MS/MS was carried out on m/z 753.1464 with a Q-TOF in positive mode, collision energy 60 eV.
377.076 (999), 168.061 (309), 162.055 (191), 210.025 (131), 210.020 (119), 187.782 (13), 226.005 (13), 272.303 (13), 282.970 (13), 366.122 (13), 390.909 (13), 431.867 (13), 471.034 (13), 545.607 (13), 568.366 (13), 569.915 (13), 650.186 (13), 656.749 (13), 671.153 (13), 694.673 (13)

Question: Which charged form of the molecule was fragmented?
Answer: [2M+H]+
Question: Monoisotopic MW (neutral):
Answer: 376.0693
Question: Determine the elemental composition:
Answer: C18H14F2N2O3S
Question: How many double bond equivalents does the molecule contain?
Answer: 12
Question: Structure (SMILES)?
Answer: c12cc(F)cc(F)c1CCN(S(=O)(=O)c1ccc3[nH]c(=O)ccc3c1)C2
